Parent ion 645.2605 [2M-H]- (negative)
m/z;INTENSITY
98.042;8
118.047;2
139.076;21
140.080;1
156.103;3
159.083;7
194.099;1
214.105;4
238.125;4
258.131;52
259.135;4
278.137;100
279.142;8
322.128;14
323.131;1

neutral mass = 323.1344
formula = C14H20F3NO4
fragments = 278.137 C13H19F3NO2-, 258.131 C13H18F2NO2-, 238.125 C13H17FNO2-, 214.105 C11H14F2NO-, 139.076 C8H11O2-
rdbe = 4
smiles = CC1OC(C)C(C(=O)N2CCC(C(=O)O)(C(F)(F)F)C2)C1C
name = 3-(trifluoromethyl)-1-(2,4,5-trimethyloxolane-3-carbonyl)pyrrolidine-3-carboxylic acid
instrument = Bruker timsTOF Pro 2
collision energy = 40 eV
ccs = 239.2
